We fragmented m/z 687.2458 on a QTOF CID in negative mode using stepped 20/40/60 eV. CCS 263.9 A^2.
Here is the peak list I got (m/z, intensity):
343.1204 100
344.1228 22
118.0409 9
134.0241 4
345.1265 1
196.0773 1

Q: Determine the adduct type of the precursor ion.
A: [2M-H]-
Q: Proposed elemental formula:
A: C20H16N4O2
Q: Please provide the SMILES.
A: O=C(Nc1ccccc1O)c1ccc(Cn2nnc3ccccc32)cc1
